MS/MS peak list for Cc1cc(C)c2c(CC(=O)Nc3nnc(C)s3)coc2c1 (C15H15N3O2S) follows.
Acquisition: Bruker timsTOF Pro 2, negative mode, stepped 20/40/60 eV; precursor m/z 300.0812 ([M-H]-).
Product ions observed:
[300.0809: 1000; 227.0823: 579; 185.0603: 521; 114.0136: 440; 157.0657: 88; 72.9861: 21]
